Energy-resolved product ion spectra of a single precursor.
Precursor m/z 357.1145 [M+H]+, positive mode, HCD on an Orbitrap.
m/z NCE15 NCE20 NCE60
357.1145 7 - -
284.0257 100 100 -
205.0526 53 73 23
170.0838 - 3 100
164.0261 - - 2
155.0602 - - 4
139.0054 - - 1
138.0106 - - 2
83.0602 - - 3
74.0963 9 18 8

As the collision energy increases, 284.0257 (C11H11ClN3O2S+) gives way to 170.0838 (C11H10N2+) as the dominant ion.
What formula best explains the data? C15H21ClN4O2S. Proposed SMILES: CCN(CC)S(=O)(=O)NC(c1ccc(Cl)cc1)c1nccn1C.
